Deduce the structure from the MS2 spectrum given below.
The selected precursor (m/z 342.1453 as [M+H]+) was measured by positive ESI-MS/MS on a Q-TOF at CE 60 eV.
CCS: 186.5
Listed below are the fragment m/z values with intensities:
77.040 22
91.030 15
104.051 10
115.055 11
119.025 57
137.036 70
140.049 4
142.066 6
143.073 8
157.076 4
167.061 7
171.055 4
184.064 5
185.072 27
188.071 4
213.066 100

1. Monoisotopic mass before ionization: 341.1376
2. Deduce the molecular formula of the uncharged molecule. C18H19N3O4
3. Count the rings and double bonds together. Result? 11
4. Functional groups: carboxylic acid; urea; benzene ring; pyridine; piperidine
5. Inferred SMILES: O=C(O)C1CCN(C(=O)Nc2ccnc(Oc3ccccc3)c2)CC1
